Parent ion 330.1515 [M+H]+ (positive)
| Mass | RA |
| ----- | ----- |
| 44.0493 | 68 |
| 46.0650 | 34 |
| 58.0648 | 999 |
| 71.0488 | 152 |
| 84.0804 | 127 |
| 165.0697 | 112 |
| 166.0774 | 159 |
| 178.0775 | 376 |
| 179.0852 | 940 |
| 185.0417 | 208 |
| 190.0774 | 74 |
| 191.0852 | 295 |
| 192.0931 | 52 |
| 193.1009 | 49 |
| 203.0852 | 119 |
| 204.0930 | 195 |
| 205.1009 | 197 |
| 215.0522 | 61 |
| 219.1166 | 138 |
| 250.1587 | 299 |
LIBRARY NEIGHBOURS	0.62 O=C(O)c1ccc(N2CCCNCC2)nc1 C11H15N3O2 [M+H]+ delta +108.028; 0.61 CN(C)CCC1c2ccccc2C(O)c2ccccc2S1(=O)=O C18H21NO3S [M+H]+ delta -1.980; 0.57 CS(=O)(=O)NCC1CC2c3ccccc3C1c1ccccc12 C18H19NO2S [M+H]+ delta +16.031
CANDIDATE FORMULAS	C9H21F2N7O2S (-1.0 ppm), C11H19N7O5 (-1.7 ppm), C12H26ClFN3O2P (+2.1 ppm), C19H23NO2S (-2.2 ppm); 21 CHNOPSFCl formulas within 5 ppm
FORMULA	C19H23NO2S
DIAGNOSTIC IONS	58.0648 = dimethyliminium
RDBE	9
GROUPS	sulfone, tertiary amine, benzene ring
SMILES	c1cccc2c1C(CCCN(C)C)S(=O)(=O)Cc1ccccc1-2
INSTRUMENT	Orbitrap ID-X
COLLISION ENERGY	NCE 60
